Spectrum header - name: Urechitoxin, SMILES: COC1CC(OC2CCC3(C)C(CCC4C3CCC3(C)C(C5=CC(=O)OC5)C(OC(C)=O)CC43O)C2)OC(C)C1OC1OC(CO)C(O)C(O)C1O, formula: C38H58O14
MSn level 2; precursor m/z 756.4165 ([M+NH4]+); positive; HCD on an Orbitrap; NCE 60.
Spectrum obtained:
m/z          intensità    assegnazione
--------------------------------------
69.033       100          C4H5O+
95.049       33           C6H7O+
113.059      31           C6H9O2+
85.028       30           C4H5O2+
67.054       27           C5H7+
71.049       23           C4H7O+
85.064       23           C5H9O+
97.028       10           C5H5O2+
97.065       9            C6H9O+
79.054       8            C6H7+
105.069      7            C8H9+
127.039      7            C6H7O3+
107.085      6            C8H11+
119.085      6            C9H11+
175.075      6            C11H11O2+
81.033       6            C5H5O+
